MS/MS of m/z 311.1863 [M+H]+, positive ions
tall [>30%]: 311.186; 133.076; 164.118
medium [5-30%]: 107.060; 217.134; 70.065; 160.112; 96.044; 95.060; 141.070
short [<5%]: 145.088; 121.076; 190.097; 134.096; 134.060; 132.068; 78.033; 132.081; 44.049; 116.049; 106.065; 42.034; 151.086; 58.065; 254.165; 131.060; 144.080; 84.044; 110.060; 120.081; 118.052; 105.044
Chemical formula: C18H22N4O. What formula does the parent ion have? C18H23N4O+. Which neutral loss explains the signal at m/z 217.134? C5H6N2. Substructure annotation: urea; benzene ring; pyridine. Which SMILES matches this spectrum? Cc1ccc(NC(=O)N(C)C2CN(c3ccccn3)C2)cc1C. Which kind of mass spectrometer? Orbitrap ID-X. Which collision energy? merged NCE 20/30/60.
